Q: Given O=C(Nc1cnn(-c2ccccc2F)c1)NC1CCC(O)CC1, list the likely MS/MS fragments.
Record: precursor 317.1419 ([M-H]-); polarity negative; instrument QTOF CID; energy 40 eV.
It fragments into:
**Intense [over 30%]** 149.0520
**Moderate [5 to 30%]** 102.0320, 102.0360, 102.0459, 140.0702 [C7H10NO2-], 148.0407, 150.0594
